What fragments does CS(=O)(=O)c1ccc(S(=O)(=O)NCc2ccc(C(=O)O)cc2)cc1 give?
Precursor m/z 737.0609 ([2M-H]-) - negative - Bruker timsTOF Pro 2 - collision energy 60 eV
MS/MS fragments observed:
mass=102.039;height=0.04  mass=121.031;height=0.03  mass=146.026;height=0.03  mass=146.028;height=0.03  mass=154.010;height=0.33  mass=171.011;height=0.05  mass=260.075;height=0.32  mass=304.066;height=0.62  mass=320.059;height=0.05  mass=368.027;height=1.00
CCS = 245.2
